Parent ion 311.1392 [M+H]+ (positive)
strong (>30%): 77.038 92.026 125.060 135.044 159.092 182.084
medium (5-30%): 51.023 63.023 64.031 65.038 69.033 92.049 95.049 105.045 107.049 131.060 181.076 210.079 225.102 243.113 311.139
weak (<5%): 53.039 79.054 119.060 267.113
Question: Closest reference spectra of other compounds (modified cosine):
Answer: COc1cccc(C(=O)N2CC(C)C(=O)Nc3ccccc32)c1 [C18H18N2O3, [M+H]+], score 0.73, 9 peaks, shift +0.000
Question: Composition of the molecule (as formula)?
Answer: C18H18N2O3
Question: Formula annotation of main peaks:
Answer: 225.102 C14H13N2O+, 182.084 C12H10N2+, 159.092 C10H11N2+, 135.044 C8H7O2+, 107.049 C7H7O+, 95.049 C6H7O+, 92.026 C6H4O+, 77.038 C6H5+
Question: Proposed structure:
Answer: COc1cccc(C(=O)N2c3ccccc3NC(=O)CC2C)c1
Question: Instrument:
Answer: Orbitrap ID-X, MSn scans merged into one pseudo-MS2
Question: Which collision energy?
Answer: stepped or merged NCE 15/20/40/60
